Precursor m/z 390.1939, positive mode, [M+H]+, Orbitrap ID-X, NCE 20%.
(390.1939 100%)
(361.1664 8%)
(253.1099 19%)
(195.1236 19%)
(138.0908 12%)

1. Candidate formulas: C11H26ClF2N9O2 (0.0 ppm), C21H28ClN3O2 (-1.0 ppm), C15H29F2NO8 (+1.3 ppm), C17H29FN3O4P (-3.5 ppm); 37 CHNOPSFCl formulas within 5 ppm
2. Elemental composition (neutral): C21H28ClN3O2
3. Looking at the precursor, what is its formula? C21H29ClN3O2+
4. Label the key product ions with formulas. 361.1664 C20H26ClN2O2+; 253.1099 C13H18ClN2O+; 138.0908 C8H12NO+
5. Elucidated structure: CC1CN(C(=O)C2CC23CCNCC3)CCN1C(=O)Cc1cccc(Cl)c1
